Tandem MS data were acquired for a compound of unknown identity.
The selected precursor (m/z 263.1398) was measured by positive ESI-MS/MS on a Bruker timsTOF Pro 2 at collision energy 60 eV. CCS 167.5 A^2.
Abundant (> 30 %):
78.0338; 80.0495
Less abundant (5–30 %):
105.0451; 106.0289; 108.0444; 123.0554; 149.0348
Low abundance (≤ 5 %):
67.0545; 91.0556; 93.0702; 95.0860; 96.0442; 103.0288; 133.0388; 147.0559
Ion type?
[M+H]+
Deduce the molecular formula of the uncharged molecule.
C14H18N2O3
Which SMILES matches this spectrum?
O=C(NC1CCCCCC1C(=O)O)c1cccnc1
